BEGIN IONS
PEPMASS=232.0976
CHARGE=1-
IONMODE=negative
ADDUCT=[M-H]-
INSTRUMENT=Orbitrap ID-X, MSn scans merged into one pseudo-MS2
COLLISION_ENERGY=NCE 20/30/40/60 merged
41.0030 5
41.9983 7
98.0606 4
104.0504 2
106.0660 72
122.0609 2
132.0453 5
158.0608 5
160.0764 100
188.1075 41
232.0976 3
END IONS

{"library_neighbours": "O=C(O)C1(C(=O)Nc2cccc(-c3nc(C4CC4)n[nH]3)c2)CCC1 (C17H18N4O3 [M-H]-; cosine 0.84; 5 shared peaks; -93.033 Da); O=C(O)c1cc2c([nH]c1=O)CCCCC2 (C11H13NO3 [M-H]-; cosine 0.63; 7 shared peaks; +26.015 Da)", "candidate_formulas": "C13H15NO3 (-1.4 ppm), C8H16ClN5O (+2.3 ppm), C8H15F4NO2 (+4.2 ppm), C6H15N7OS (-4.3 ppm); 6 CHNOPSFCl formulas within 5 ppm", "formula": "C13H15NO3", "neutral_losses": "CO2 (carbon dioxide) to 188.1075", "diagnostic_ions": "41.9983 = cyanate", "smiles": "Cc1ccc(NC(=O)C2CCC2)cc1C(=O)O", "name": "5-(Cyclobutanecarboxamido)-2-methylbenzoic acid"}
